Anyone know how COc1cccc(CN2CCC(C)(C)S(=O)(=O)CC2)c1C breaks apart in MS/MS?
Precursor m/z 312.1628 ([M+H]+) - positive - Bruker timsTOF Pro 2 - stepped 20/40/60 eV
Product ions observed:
m=77.0394;h=10.8 C6H5+|m=79.0551;h=13.0 C6H7+|m=103.0549;h=11.6 C8H7+|m=105.0707;h=60.5 C8H9+|m=107.0862;h=3.2 C8H11+|m=135.0811;h=100.0 C9H11O+|m=312.1636;h=56.3 C16H26NO3S+
